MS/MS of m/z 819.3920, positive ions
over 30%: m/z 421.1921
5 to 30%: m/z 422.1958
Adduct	[2M+Na]+
Formula	C20H28F2N2O4
Instrument	Bruker timsTOF Pro 2
Collision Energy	20 eV
Ccs	276.2
